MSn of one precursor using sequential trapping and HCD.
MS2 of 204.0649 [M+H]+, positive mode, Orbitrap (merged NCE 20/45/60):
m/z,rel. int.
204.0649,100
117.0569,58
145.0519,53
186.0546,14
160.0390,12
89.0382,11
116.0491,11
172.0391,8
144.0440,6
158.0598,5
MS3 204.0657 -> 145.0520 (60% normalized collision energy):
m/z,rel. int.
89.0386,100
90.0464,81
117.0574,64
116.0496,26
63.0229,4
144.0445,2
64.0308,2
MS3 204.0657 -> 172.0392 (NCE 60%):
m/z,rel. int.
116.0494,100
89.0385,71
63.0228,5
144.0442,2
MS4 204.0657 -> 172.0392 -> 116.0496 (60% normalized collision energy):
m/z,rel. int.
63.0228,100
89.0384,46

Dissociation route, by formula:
C11H10NO3+ -(C2H3O2)-> C9H7NO+
C11H10NO3+ -(CH4O)-> C10H6NO2+ -(C2O2)-> C8H6N+
{"formula": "C11H9NO3", "class": "Organoheterocyclic compounds / Isoquinolines and derivatives", "smiles": "Cn1cc(C(=O)O)c2ccccc2c1=O", "name": "2-methyl-1-oxo-1,2-dihydroisoquinoline-4-carboxylic acid"}
